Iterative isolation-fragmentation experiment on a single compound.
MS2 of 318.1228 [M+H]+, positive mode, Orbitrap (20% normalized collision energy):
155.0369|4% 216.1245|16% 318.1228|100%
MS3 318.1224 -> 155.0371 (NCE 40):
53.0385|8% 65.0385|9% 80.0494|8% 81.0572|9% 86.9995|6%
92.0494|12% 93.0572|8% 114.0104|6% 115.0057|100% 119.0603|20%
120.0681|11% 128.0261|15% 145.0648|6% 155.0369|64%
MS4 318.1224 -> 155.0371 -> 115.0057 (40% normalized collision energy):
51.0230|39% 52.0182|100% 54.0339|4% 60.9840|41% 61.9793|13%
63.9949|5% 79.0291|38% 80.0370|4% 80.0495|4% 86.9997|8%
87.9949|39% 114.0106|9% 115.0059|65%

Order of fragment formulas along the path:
C14H17ClN7+ -(C7H9N5)-> C7H8ClN2+ -(C3H4)-> C4H4ClN2+
formula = C14H16ClN7
smiles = Cc1nc(N2CC(Cn3cc(Cl)cn3)C2)c2cnn(C)c2n1
